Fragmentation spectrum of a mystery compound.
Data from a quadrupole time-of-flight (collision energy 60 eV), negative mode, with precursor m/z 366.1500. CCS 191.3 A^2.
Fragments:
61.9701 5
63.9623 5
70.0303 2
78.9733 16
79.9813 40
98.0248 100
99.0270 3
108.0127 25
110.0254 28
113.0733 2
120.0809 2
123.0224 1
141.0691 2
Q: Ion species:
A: [M-H]-
Q: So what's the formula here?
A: C17H25N3O4S
Q: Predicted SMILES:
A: CCS(=O)(=O)NCCNC(=O)C1CC(=O)N(c2cccc(C)c2C)C1
